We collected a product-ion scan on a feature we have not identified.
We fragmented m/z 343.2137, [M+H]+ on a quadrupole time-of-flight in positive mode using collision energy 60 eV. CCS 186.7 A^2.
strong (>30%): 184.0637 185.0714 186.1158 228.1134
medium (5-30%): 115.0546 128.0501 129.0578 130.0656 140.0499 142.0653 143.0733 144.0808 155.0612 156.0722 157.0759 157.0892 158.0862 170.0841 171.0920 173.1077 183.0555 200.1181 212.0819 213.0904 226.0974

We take [M+H]+, so the intact neutral weighs 343.2137 - 1.0073 = 342.2064 Da.
Neutral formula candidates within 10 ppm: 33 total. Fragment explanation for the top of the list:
C19H26N4O2 +2.5 ppm, 96%
C9H24F2N10O2 +3.6 ppm, 55%
C12H23FN10O +7.0 ppm, 69%
C17H25F3N4 +9.6 ppm, 53%
Formula C19H26N4O2 matches the most product ion signal (+2.5 ppm, 9 rings plus double bonds).
Proposed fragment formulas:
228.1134 C13H14N3O+, loss of C6H13NO
212.0819 C12H10N3O+, loss of C7H17NO
200.1181 C12H14N3+, loss of C7H13NO2
186.1158 C12H14N2+, loss of C7H13N2O2
185.0714 C11H9N2O+, loss of C8H18N2O
184.0637 C11H8N2O+, loss of C8H19N2O
173.1077 C11H13N2+, loss of C8H14N2O2
171.0920 C11H11N2+, loss of C8H16N2O2
155.0612 C10H7N2+, loss of C9H20N2O2
Here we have 1-{[2-(dimethylamino)quinolin-4-yl]methyl}-3-[1-(oxolan-2-yl)ethyl]urea, C19H26N4O2, whose SMILES is CC(NC(=O)NCc1cc(N(C)C)nc2ccccc12)C1CCCO1.
Some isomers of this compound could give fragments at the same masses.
